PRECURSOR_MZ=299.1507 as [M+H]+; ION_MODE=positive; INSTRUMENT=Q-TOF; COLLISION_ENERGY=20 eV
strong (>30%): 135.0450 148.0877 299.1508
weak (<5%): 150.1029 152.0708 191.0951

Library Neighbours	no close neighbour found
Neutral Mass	298.1430
Candidate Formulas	C16H18N4O2 (+1.5 ppm), C10H23ClN4O4 (+8.9 ppm), C14H17F3N4 (+9.7 ppm); 28 CHNOPSFCl formulas within 10 ppm
Formula	C16H18N4O2
Fragments	148.0877 C8H10N3+, 135.0450 C8H7O2+
Smiles	COc1ccccc1C(=O)N1CCCC1c1ccc(N)nn1
